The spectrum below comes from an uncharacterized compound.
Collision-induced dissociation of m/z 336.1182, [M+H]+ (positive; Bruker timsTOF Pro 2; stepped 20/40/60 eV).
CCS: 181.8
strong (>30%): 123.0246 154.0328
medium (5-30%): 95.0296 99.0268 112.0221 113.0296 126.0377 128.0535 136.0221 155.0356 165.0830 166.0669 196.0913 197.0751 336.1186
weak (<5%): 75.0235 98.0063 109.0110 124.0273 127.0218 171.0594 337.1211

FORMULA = C16H18FN3O2S
SMILES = CC(C)c1ncsc1C(=O)NCCNC(=O)c1ccc(F)cc1
NAME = 4-fluoro-N-(2-{[4-(propan-2-yl)-1,3-thiazol-5-yl]formamido}ethyl)benzamide
